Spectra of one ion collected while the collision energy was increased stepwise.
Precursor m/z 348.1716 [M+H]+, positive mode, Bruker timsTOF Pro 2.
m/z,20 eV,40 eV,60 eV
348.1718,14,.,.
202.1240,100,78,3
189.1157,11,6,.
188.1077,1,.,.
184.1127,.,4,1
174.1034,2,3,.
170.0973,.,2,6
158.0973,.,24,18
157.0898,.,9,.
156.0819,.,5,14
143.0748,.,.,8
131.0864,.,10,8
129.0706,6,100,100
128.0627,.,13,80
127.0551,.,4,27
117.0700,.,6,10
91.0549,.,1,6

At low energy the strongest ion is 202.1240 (C13H16NO+), but at high energy 129.0706 (C10H9+) outgrows it.
- Assign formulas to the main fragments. 202.1240 C13H16NO+; 189.1157 C12H15NO+; 158.0973 C11H12N+; 156.0819 C11H10N+; 131.0864 C10H11+; 129.0706 C10H9+; 128.0627 C10H8+; 127.0551 C10H7+
- Deduce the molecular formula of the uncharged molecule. C21H21N3O2
- What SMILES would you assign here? c1ccc(-c2noc(CN3CCOC4(CCc5ccccc54)C3)n2)cc1
